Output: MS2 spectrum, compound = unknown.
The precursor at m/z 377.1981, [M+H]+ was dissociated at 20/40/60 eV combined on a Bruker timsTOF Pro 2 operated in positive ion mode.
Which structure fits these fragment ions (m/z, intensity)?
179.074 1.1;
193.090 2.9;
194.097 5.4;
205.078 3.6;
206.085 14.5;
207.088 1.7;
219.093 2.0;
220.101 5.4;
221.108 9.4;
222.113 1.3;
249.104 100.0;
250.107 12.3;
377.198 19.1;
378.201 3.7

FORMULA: C22H24N4O2
SMILES: c1cc(C)cc(-n2cnc3cc(C(=O)N4CCNC(=O)CC4C)ccc32)c1C
